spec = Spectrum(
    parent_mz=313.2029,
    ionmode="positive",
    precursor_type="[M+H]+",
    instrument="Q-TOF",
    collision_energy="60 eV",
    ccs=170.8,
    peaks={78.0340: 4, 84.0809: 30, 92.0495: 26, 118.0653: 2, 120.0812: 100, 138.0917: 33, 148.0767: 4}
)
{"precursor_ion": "C18H25N4O+", "fragments": "138.0917 C8H12NO+; 120.0812 C8H10N+; 84.0809 C5H10N+", "formula": "C18H24N4O", "smiles": "Cc1cnn(CC2CCCN2C(=O)CCCc2ccccn2)c1"}
